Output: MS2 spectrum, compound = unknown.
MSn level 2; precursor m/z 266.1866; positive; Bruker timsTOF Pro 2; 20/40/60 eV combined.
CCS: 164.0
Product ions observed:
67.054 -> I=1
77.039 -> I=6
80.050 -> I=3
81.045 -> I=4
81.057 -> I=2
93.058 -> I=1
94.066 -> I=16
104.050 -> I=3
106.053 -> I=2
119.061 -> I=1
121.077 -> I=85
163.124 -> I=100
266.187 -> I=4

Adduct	[M+H]+
Formula	C14H23N3O2
Groups	amide, pyrazole
Smiles	CCOCC(=O)NC1CCCc2cn(C(C)C)nc21
